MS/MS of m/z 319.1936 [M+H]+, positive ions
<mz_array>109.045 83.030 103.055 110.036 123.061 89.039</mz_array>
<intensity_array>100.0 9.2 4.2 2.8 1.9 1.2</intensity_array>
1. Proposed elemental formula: C17H23FN4O
2. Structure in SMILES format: Cc1c(C(=O)NC(c2ccccc2F)C(C)C)nnn1C(C)C
3. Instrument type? Bruker timsTOF Pro 2
4. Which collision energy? 60 eV
5. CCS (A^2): 176.9
